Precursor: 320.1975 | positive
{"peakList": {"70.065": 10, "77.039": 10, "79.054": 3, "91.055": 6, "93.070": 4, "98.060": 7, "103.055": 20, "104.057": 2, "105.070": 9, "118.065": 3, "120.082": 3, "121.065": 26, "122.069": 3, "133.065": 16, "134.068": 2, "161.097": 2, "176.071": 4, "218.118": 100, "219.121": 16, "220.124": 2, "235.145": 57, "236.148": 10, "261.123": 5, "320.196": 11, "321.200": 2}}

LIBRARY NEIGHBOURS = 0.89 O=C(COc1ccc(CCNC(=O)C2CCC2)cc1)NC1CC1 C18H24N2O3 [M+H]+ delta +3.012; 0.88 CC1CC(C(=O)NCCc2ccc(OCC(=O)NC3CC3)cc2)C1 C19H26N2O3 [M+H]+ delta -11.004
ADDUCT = [M+H]+
CANDIDATE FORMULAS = C10H25N9OS (-0.2 ppm), C17H25N3O3 (+2.0 ppm), C17H25F4N (-6.5 ppm), C10H22FN9O2 (+6.8 ppm), C17H28ClF2N (+7.5 ppm); 16 CHNOPSFCl formulas within 10 ppm
FORMULA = C17H25N3O3
PRECURSOR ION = C17H26N3O3+
DIAGNOSTIC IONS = 91.055 = benzyl/tropylium, 77.039 = phenyl
GROUPS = amide, urea, benzene ring
SMILES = CC(C)NC(=O)NCCc1ccc(OCC(=O)NC2CC2)cc1
INSTRUMENT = Bruker timsTOF Pro 2
COLLISION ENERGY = 20/40/60 eV combined
CCS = 171.7
